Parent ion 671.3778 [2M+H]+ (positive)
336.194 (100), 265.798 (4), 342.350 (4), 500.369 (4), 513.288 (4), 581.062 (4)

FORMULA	C17H25N3O4
FRAGMENTS	336.194 C17H26N3O4+
INSTRUMENT	Bruker timsTOF Pro 2
COLLISION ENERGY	20 eV
CCS	244.9
